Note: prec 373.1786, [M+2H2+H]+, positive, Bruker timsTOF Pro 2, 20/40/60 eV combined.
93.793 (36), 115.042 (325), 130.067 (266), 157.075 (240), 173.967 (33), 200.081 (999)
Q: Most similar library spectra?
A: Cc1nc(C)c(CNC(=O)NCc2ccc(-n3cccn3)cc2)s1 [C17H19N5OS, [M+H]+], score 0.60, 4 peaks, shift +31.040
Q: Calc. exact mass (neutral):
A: 368.1404
Q: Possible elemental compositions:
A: C20H21ClN4O (-1.0 ppm), C13H18ClFN10 (+3.2 ppm), C10H21F5N6OS (-4.7 ppm), C20H20N2O5 (+7.6 ppm); 100 CHNOPSFCl formulas within 10 ppm
Q: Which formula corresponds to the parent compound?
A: C20H21ClN4O
Q: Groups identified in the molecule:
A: amide; aniline nitrogen; benzene ring; pyrazole; aryl chloride
Q: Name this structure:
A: 1-[4-(2-chlorophenyl)-1,4-diazepan-1-yl]-2-(1H-indazol-3-yl)ethan-1-one
Q: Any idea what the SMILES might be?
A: O=C(Cc1n[nH]c2ccccc12)N1CCCN(c2ccccc2Cl)CC1
